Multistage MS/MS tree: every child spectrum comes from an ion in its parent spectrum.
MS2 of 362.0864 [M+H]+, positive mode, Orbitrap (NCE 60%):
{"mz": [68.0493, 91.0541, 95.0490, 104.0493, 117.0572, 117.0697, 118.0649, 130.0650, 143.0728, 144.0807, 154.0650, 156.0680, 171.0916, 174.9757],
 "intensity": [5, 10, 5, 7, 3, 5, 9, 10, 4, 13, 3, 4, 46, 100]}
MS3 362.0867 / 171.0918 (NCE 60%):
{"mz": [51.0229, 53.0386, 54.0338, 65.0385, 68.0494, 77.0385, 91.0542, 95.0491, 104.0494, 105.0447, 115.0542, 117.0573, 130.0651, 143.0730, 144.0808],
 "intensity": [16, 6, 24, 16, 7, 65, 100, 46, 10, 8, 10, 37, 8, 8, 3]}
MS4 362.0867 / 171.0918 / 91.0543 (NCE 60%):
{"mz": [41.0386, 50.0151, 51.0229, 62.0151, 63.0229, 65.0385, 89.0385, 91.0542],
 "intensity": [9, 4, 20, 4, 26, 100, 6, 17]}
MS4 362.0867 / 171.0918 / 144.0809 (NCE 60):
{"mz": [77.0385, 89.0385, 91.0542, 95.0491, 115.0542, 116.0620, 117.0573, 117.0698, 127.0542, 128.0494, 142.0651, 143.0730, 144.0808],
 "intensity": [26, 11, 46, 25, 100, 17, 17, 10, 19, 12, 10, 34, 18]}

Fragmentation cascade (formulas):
C18H15ClF2N3O+, minus C7H4ClF2NO gives C11H11N2+, minus CHN gives C10H10N+
{"formula": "C18H14ClF2N3O", "smiles": "C(=O)(NCCc1ccn(-c2ccccc2)n1)c1cc(F)c(F)cc1Cl"}
